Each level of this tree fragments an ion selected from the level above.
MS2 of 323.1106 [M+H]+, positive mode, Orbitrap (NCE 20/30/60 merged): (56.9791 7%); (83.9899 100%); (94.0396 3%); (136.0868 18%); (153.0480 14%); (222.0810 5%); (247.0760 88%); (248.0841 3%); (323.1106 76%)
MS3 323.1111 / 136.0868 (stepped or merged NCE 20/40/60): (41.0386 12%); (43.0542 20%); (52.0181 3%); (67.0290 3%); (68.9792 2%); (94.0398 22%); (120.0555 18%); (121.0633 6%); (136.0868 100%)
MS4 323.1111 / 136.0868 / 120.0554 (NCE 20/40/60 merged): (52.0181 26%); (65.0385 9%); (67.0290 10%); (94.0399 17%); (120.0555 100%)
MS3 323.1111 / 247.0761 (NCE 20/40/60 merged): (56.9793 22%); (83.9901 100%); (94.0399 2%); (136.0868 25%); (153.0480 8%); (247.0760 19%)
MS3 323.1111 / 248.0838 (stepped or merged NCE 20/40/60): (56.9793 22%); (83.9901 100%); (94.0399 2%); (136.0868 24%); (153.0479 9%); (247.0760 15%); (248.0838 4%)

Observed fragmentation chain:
C13H19N6S2+, minus C3H8S gives C10H11N6S+
C13H19N6S2+, minus C3H7S gives C10H12N6S+
formula	C13H18N6S2
smiles	CCCSCc1nnc2sc(-c3cc(C(C)C)[nH]n3)nn12
